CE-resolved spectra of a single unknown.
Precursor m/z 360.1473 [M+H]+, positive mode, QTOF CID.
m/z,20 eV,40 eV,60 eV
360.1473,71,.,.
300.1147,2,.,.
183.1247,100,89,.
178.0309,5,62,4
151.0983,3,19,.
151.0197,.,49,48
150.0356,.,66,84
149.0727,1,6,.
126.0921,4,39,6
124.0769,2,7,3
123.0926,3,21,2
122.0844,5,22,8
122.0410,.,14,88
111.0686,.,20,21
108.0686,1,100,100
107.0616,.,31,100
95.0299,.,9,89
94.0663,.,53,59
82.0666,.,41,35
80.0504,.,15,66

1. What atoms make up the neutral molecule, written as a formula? C17H18FN5O3
2. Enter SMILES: COC1CN(C(=O)Cc2noc3ccc(F)cc23)CC1c1cn(C)nn1
